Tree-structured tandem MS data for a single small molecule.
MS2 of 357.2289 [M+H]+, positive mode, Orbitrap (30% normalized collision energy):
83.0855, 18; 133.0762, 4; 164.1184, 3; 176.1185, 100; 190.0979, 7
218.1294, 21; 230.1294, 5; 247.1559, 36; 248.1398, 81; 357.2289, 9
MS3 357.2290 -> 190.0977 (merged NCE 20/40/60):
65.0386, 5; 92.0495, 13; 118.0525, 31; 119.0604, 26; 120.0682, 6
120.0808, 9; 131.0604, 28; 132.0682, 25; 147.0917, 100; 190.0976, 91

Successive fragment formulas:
C20H29N4O2+ -(C10H17NO)-> C10H12N3O+
{"formula": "C20H28N4O2", "smiles": "c1nccc(C2CCN(C(=O)C3CN(C(=O)C4CCCCC4)C3)CC2)n1"}
